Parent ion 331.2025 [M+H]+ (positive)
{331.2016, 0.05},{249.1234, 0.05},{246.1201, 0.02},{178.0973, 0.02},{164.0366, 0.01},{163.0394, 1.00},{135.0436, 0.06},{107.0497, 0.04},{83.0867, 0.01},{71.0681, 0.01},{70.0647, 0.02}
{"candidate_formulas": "C19H26N2O3 (+2.7 ppm), C9H27FN8O2S (-2.9 ppm), C9H24F2N8O3 (+3.9 ppm), C12H23FN8O2 (+7.3 ppm), C16H30N2O3S (-7.5 ppm); 25 CHNOPSFCl formulas within 10 ppm", "formula": "C19H26N2O3", "precursor_ion": "C19H27N2O3+", "fragments": "249.1234 C13H17N2O3+; 163.0394 C9H7O3+; 135.0436 C8H7O2+; 107.0497 C7H7O+", "smiles": "Cc1cc(C(=O)O)ccc1C(=O)NC1CCN(C2CCCCC2)C1", "instrument": "Bruker timsTOF Pro 2", "collision_energy": "40 eV", "ccs": "185.5"}
